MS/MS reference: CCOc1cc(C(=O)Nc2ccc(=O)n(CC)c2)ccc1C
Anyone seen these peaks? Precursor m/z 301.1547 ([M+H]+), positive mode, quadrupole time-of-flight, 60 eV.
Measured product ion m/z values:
big peaks (30-100%): 77.040 79.055 91.055 107.050 135.046
mid-size peaks (5-30%): 83.038 106.042 110.048 115.055 119.025 137.036 138.080
